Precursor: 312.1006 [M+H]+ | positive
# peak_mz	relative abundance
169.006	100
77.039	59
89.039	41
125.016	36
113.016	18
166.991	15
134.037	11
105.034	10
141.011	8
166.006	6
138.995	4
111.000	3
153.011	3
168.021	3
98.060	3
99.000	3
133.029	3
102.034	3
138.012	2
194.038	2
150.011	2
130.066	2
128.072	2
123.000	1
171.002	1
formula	C15H18ClNO4
fragments	169.006 C8H6ClO2+, 89.039 C7H5+, 77.039 C6H5+
groups	carboxylic acid, tertiary amine, benzene ring, morpholine, aryl chloride
smiles	O=C(O)c1cccc(Cl)c1CN1CCOC2COCCC21
instrument	Bruker timsTOF Pro 2
collision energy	60 eV
ccs	163.4
